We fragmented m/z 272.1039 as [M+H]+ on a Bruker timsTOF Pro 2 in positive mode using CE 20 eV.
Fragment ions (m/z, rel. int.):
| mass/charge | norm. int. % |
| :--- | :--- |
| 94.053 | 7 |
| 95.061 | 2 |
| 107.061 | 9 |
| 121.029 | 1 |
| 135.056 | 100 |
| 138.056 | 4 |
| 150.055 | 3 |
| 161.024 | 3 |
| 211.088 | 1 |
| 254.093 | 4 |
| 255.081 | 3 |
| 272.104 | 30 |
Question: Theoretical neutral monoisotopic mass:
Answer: 271.0957
Question: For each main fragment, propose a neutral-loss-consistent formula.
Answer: 135.056 C7H7N2O+; 107.061 C6H7N2+; 94.053 C5H6N2+
Question: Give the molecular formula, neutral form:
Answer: C14H13N3O3
Question: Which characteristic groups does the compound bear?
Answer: amide, benzene ring, pyridine
Question: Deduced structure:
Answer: NC(=O)c1ccc(OCC(=O)Nc2ccccn2)cc1
Question: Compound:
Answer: 4-{[(pyridin-2-yl)carbamoyl]methoxy}benzamide
